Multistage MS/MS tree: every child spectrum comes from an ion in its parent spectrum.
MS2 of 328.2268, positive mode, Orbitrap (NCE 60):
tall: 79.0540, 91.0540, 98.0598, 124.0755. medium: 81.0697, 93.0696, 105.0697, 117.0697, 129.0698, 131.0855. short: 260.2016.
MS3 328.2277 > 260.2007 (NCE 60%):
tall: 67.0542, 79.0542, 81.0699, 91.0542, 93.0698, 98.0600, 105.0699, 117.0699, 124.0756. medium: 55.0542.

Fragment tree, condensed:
C21H30NO2+ -(C4H4O)-> C17H26NO+
- Determine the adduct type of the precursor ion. [M+H]+
- Which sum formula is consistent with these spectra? C21H29NO2
- Deduced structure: C#CC1(O)CCC2C3CCC4=CC(=NO)CCC4C3CCC21CC
- Name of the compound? Norelgestromin
